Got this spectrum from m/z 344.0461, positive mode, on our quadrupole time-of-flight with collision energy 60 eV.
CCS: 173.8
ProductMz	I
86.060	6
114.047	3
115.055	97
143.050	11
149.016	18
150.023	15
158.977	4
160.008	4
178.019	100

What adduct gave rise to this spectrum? [M+H]+. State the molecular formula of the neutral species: C15H15Cl2NO4. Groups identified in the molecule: carboxylic acid; amide; benzene ring; morpholine; aryl chloride. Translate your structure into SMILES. O=C(O)C1COCCN1C(=O)C1CC1c1cccc(Cl)c1Cl.
